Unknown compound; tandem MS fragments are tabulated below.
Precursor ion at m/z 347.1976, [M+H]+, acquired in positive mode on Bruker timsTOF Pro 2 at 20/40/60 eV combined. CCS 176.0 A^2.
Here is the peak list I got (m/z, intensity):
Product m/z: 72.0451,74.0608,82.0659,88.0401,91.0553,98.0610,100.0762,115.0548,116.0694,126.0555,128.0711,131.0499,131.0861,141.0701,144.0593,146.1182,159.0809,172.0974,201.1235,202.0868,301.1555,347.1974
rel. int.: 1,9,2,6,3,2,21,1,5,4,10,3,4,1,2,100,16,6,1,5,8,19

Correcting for [M+H]+, the parent compound comes out at 347.1976 - 1.0073 = 346.1903 Da.
10 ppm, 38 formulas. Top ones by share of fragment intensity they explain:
C10H28FN6O4P +2.8 ppm, 84%
C19H26N2O4 +3.1 ppm, 91%
C9H24F2N8O4 +4.2 ppm, 83%
C13H27N6O3P +6.1 ppm, 82%
C12H23FN8O3 +7.5 ppm, 82%
Top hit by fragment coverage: C19H26N2O4 [+3.1 ppm, RDBE 8]
With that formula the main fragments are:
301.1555 C17H21N2O3+, loss of ethanol (C2H6O)
202.0868 C12H12NO2+, loss of C7H15NO2
172.0974 C8H14NO3+, loss of C11H13NO
159.0809 C11H11O+, loss of C8H16N2O3
146.1182 C7H16NO2+, loss of C12H11NO2
128.0711 C6H10NO2+, loss of C13H17NO2
100.0762 C5H10NO+, loss of C14H17NO3; methylene-morpholinium
88.0401 C3H6NO2+, loss of C16H21NO2
74.0608 C3H8NO+, loss of C16H19NO3
Substructure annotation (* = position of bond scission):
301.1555 *CC1CN(C(=O)NCCc2c(C)oc3ccccc23)CCO1
202.0868 *C(=O)NCCc1c(C)oc2ccccc12
172.0974 *C(=O)N1CCOC(COCC)C1
159.0809 *CCc1c(C)oc2ccccc12
Answer: C19H26N2O4, Cc1oc2ccccc2c1CCNC(=O)N1CCOC(COCC)C1
Be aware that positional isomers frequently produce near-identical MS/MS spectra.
